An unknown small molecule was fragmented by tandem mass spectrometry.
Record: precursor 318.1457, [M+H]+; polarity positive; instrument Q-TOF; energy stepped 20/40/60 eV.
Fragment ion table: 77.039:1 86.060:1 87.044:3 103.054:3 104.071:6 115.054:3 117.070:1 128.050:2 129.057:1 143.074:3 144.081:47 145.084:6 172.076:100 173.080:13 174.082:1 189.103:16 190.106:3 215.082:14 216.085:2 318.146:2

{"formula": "C16H19N3O4", "smiles": "Cn1c(=O)c(CNC(=O)NCCCC(=O)O)cc2ccccc21"}
